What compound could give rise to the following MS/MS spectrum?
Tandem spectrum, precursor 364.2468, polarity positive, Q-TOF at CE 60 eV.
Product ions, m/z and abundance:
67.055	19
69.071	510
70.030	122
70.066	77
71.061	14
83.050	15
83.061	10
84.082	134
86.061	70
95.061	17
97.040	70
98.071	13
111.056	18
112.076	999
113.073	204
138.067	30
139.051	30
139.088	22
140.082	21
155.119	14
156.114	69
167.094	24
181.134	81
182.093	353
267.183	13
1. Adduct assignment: [M+H]+
2. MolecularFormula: C17H29N7O2
3. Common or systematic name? N-[2-(3-ethyl-4H-1,2,4-triazol-4-yl)ethyl]-4-(piperidine-1-carbonyl)piperazine-1-carboxamide
4. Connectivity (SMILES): CCc1nncn1CCNC(=O)N1CCN(C(=O)N2CCCCC2)CC1
